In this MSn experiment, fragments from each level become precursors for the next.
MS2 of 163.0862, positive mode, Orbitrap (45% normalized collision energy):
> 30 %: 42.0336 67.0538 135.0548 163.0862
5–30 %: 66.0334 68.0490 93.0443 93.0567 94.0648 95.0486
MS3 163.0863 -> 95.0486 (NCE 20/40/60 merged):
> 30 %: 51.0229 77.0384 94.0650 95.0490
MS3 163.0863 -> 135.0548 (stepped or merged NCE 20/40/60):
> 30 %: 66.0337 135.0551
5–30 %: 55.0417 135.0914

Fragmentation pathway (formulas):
C9H11N2O+ -(C2H4)-> C7H7N2O+
ADDUCT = [M+H-H2O]+
FORMULA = C9H12N2O2
SMILES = Cn1nc(C(=O)O)c2c1CCCC2
NAME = 1-METHYL-4,5,6,7-TETRAHYDRO-1H-INDAZOLE-3-CARBOXYLIC ACID
